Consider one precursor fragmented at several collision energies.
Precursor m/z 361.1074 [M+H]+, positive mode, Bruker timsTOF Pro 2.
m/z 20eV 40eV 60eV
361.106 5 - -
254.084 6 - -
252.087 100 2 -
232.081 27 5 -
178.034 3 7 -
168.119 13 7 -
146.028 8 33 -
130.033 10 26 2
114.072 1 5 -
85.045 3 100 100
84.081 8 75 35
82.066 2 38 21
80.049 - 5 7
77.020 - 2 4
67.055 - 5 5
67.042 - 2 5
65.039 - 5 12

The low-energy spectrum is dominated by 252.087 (C10H16F2NO2S+), the high-energy spectrum by 85.045 (C5H6F+).
Question: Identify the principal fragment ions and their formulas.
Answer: 252.087 C10H16F2NO2S+; 85.045 C5H6F+; 84.081 C5H10N+; 82.066 C5H8N+; 65.039 C5H5+
Question: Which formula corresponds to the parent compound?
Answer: C12H22F2N2O4S2
Question: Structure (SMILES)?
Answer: C1C(CS(=O)(=O)N2CCCC(S(=O)(=O)N(C)C)C2)CC1(F)F
